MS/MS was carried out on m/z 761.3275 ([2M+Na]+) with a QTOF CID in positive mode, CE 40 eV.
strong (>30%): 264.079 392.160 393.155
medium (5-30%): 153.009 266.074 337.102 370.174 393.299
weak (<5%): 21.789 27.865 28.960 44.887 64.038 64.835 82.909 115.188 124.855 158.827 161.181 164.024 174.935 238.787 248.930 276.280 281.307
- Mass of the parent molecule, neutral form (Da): 369.1689
- What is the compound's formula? C20H23N3O4
- Present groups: amide; methoxy; benzene ring; pyrimidine
- Putative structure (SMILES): O=C(c1[nH]c(=O)[nH]c(=O)c1OC)N1CC2(CCCCC2)C1c1ccccc1
